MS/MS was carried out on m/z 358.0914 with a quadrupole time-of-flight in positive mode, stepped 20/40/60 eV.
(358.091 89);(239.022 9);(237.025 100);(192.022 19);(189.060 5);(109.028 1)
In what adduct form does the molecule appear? [M+Na]+. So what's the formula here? C17H21NO2S2. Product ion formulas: 237.025 C9H12NNaOS2+; 192.022 C8H9NaO2S+. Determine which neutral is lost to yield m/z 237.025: C8H9O. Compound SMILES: COc1cccc(CS(=O)Cc2csc(C3CCCC3)n2)c1. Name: 2-cyclopentyl-4-{[(3-methoxyphenyl)methanesulfinyl]methyl}-1,3-thiazole.
